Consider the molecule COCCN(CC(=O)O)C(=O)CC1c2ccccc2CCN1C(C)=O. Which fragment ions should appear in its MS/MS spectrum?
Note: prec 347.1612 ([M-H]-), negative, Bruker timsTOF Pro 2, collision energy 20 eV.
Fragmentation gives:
(130.0870,35) = C6H12NO2-
(132.0661,999) = C5H10NO3-
(143.0501,141) = C10H7O-
(200.1079,93) = C13H14NO-
(212.1083,78) = C14H14NO-
(214.0866,101) = C13H12NO2-
(232.1336,71) = C14H18NO2-
(271.1448,157) = C16H19N2O2-
(303.1724,37) = C17H23N2O3-
(329.1494,26) = C18H21N2O4-
(347.1607,823) = C18H23N2O5-
CCS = 182.8
